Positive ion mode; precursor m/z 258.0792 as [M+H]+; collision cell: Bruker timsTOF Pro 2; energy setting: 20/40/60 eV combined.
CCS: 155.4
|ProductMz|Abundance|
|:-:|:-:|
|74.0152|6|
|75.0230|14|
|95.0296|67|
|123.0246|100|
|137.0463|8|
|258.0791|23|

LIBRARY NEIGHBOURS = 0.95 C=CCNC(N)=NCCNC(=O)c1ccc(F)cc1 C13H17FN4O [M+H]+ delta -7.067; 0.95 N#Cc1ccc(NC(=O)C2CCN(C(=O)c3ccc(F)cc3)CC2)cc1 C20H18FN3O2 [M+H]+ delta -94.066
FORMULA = C12H8FN5O
FRAGMENTS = 123.0246 C7H4FO+, 95.0296 C6H4F+, 75.0230 C6H3+
RDBE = 11
SMILES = O=C(Nc1ccnc2ncnn12)c1ccc(F)cc1
